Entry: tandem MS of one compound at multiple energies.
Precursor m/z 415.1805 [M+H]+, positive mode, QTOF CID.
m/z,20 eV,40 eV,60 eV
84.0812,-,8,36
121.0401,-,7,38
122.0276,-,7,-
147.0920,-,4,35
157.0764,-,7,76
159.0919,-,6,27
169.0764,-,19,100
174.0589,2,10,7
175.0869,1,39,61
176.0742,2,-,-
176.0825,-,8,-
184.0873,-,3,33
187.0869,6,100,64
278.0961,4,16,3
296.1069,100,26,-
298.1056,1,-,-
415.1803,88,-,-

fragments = 187.0869 C11H11N2O+, 184.0873 C11H10N3+, 175.0869 C10H11N2O+, 169.0764 C11H9N2+, 159.0919 C10H11N2+, 157.0764 C10H9N2+, 147.0920 C9H11N2+, 121.0401 C6H5N2O+
formula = C21H26N4O3S
smiles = CCS(=O)(=O)N1CCC(Nc2ncccc2C(=O)N2CCc3ccccc32)CC1
